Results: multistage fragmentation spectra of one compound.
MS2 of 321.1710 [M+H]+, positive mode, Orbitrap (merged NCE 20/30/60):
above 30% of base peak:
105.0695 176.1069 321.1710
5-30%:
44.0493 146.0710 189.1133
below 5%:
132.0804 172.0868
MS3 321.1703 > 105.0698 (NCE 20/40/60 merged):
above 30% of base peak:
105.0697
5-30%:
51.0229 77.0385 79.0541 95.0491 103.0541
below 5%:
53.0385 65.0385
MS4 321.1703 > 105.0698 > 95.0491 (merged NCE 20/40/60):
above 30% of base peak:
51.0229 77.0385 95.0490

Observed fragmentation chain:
C19H21N4O+ -(C11H12N4O)-> C8H9+
Empirical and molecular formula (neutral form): C19H20N4O
Give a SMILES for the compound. C(C(=O)NCCn1ccc(-c2ccccn2)n1)c1cccc(C)c1
